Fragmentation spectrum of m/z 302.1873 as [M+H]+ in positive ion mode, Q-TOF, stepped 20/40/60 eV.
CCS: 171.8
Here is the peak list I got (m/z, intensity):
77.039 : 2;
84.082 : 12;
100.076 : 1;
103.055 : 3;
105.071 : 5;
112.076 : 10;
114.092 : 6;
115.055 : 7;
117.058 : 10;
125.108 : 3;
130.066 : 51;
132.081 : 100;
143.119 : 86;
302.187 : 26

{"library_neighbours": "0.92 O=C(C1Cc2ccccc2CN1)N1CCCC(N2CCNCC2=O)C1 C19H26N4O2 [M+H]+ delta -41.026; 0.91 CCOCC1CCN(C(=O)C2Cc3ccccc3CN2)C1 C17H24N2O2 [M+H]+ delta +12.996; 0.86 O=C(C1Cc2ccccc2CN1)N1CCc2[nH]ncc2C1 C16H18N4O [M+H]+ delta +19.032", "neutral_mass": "301.1790", "formula": "C17H23N3O2", "precursor_ion": "C17H24N3O2+", "fragments": "143.119 C7H15N2O+; 132.081 C9H10N+; 130.066 C9H8N+; 117.058 C8H7N+; 115.055 C9H7+; 114.092 C6H12NO+; 112.076 C6H10NO+; 84.082 C5H10N+", "diagnostic_ions": "84.082 = tetrahydropyridinium (piperidine type)", "smiles": "CNC(=O)C1CCCN(C(=O)C2Cc3ccccc3CN2)C1"}
